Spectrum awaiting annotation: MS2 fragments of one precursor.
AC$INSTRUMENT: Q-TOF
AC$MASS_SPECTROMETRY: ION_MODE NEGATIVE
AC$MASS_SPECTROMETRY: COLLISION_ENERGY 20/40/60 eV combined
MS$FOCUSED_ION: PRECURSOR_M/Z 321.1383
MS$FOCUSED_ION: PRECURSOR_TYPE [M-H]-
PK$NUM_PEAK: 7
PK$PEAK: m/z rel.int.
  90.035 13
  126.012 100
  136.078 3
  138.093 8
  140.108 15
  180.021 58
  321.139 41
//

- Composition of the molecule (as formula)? C17H23ClN2O2
- Give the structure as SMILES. O=C(CCN1CCCCC1C1(O)CC1)Nc1ccccc1Cl
